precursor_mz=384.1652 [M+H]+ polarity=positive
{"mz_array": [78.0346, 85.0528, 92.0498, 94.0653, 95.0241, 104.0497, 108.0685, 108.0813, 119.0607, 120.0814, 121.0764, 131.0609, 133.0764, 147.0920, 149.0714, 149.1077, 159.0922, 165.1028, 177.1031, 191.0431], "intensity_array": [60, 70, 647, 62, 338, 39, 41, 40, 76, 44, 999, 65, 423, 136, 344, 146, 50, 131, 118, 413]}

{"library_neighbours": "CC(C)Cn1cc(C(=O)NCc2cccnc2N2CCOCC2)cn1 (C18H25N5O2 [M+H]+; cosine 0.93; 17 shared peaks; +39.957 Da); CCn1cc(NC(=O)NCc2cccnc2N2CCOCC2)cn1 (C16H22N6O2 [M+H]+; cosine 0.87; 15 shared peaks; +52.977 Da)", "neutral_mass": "383.1569", "candidate_formulas": "C16H25ClF3N3O2 (-2.1 ppm), C17H20F3N5O2 (+2.6 ppm), C20H17N9 (-7.2 ppm), C17H32Cl2NO2P (+8.2 ppm), C18H32Cl2FNS (-9.7 ppm); 85 CHNOPSFCl formulas within 10 ppm", "formula": "C17H20F3N5O2", "precursor_ion": "C17H21F3N5O2+", "smiles": "c1(C(=O)NCc2cccnc2N2CCOCC2)cnn(CCC(F)(F)F)c1", "instrument": "Bruker timsTOF Pro 2", "collision_energy": "60 eV", "ccs": "192.6"}
